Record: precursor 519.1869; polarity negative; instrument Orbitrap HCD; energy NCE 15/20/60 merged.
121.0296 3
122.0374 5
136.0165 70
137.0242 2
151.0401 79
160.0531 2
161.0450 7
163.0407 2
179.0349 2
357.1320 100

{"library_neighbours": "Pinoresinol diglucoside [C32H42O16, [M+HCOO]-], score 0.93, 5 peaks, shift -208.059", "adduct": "[M-H]-", "formula": "C26H32O11", "np_class": "Shikimates and Phenylpropanoids > Lignans", "name": "Symplocosin", "smiles": "COc1cc(C2OCC3C(c4ccc(OC5OC(CO)C(O)C(O)C5O)c(OC)c4)OCC23)ccc1O", "reported_from": "Cistanche tubulosa, Cistanche phelypaea, Balanophora japonica, Valeriana officinalis and 12 more"}
